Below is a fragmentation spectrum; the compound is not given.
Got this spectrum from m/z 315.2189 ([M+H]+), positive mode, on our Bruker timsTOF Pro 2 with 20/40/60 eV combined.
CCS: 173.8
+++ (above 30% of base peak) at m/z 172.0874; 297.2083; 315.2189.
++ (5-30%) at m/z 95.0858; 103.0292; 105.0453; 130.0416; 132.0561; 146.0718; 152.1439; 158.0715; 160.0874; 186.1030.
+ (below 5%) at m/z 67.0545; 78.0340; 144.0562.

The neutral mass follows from [M+H]+ as 315.2189 - 1.0073 = 314.2116 Da.
13 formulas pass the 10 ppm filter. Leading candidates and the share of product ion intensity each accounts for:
C15H27FN4O2 -0.6 ppm, 19%
C18H26N4O +3.1 ppm, 100%
C8H24F2N10O +4.3 ppm, 45%
C11H23FN10 +8.0 ppm, 19%
The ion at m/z 152.1439 discriminates the candidates: C18H26N4O gives C10H18N+, while C8H24F2N10O offers no subformula.
C18H26N4O explains the most fragment signal, so it is taken as the formula (+3.1 ppm, 8 rings plus double bonds).
Going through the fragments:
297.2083 C18H25N4+, loss of water (H2O)
172.0874 C10H10N3+, loss of C8H17NO
160.0874 C9H10N3+, loss of C9H17NO
132.0561 C7H6N3+, loss of C11H21NO
103.0292 C6H3N2+, loss of C12H24N2O
Possible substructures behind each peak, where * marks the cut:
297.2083 *C1(CN2CCCN(c3ncccc3C#N)CC2)CCCCC1
103.0292 *c1ncccc1C#N
Hence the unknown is C1CCN(CC2(O)CCCCC2)CCN1c1ncccc1C#N, corresponding to C18H26N4O.
